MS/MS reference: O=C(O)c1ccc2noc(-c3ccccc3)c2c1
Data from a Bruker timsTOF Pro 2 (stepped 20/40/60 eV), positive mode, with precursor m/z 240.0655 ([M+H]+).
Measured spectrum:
strong (>30%): 240.066 196.076 167.073 166.066 139.055
medium (5-30%): 195.068 194.061 140.052
